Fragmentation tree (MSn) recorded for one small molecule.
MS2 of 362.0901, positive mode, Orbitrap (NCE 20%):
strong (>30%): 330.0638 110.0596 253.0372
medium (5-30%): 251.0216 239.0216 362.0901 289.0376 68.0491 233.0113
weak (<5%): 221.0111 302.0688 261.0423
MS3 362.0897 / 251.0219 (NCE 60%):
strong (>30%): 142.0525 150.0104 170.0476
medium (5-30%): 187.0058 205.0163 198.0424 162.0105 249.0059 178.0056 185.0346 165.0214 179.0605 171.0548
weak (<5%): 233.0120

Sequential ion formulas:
C17H17ClN3O4+, minus C6H9NO gives C11H8ClN2O3+
adduct	[M+H]+
formula	C17H16ClN3O4
smiles	COC(=O)c1c(NCc2c(C)noc2C)c2cccc(Cl)c2[nH]c1=O
